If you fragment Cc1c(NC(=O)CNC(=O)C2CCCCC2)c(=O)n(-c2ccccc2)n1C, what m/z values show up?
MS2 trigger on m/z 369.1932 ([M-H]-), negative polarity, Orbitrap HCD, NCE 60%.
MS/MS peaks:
| m/z | rel. int. |
|---|---|
| 41.9980 | 195 |
| 80.0501 | 111 |
| 92.0501 | 999 |
| 95.0610 | 114 |
| 96.0451 | 67 |
| 108.0326 | 205 |
| 109.0403 | 101 |
| 111.0561 | 92 |
| 123.0560 | 221 |
| 126.0921 | 291 |
| 158.0721 | 57 |
| 214.0623 | 691 |
